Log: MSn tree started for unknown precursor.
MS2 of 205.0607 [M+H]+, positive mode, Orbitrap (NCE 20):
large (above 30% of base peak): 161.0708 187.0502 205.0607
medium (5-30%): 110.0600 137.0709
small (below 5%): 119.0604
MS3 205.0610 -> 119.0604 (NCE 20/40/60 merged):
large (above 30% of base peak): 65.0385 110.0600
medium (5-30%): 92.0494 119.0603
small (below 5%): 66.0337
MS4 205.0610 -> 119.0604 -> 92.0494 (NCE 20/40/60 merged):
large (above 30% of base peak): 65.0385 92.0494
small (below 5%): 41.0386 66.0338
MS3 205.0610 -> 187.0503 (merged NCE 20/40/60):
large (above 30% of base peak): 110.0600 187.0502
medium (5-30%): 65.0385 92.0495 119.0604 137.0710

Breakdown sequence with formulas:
C10H9N2O3+ -(C3H2O3)-> C7H7N2+ -(CHN)-> C6H6N+
C10H9N2O3+ -(H2O)-> C10H7N2O2+
formula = C10H8N2O3
smiles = Cc1ccn2c(=O)c(C(=O)O)cnc2c1
